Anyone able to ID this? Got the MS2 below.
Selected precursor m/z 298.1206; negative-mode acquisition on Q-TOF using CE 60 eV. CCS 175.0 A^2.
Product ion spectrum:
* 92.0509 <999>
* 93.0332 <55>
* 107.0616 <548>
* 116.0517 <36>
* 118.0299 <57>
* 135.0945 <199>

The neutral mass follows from [M-H]- as 298.1206 + 1.0073 = 299.1279 Da.
Elemental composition C16H17N3O3 (+3.0 ppm, RDBE 10), picked from 31 formulas within 10 ppm.
Assigned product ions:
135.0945 C8H11N2-, loss of C8H5NO3
118.0299 C7H4NO-, loss of C9H12N2O2
116.0517 C8H6N-, loss of C8H10N2O3
92.0509 C6H6N-, loss of C10H10N2O3
Our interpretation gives 3-[2-methyl-4-(propan-2-yl)pyrimidine-5-amido]benzoic acid (C16H17N3O3): Cc1ncc(C(=O)Nc2cccc(C(=O)O)c2)c(C(C)C)n1
